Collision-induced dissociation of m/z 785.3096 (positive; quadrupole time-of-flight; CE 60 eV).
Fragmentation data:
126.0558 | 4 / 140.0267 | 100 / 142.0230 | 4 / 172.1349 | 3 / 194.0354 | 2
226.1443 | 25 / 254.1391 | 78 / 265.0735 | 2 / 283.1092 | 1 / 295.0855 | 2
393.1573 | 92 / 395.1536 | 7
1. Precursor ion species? [2M+H]+
2. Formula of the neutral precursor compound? C20H25ClN2O4
3. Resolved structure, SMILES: O=C(C1CC(=O)N(c2ccccc2Cl)C1)N1CCOCC2(CCOCC2)C1
